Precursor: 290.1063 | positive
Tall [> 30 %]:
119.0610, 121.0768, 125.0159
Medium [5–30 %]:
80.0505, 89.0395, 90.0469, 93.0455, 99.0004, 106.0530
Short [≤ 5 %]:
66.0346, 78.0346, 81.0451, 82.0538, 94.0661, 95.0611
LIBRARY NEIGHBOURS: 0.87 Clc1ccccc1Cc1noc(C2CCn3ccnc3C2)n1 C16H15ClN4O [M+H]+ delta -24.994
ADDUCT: [M+H]+
FORMULA: C15H16ClN3O
SMILES: Cc1nccnc1C(C)NC(=O)Cc1ccc(Cl)cc1
INSTRUMENT: Bruker timsTOF Pro 2
COLLISION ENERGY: 60 eV
CCS: 168.9
